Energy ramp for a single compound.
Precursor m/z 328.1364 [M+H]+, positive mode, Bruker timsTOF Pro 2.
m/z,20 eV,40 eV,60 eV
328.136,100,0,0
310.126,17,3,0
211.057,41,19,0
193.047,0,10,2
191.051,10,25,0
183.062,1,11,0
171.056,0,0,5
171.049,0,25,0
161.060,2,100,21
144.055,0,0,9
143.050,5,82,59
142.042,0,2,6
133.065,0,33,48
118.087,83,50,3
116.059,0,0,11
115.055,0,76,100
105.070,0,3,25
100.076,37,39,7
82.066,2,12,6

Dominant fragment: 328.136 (C16H20F2NO4+) at low energy, 115.055 (C9H7+) at high energy.
Peak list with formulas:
310.126 C16H18F2NO3+; 211.057 C11H9F2O2+; 183.062 C10H9F2O+; 161.060 C10H9O2+; 143.050 C10H7O+; 133.065 C9H9O+; 118.087 C5H12NO2+; 115.055 C9H7+
Elemental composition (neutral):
C16H19F2NO4
Proposed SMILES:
C1C(C(=O)N2CC(O)CC2CO)C1c1ccc(OC(F)F)cc1
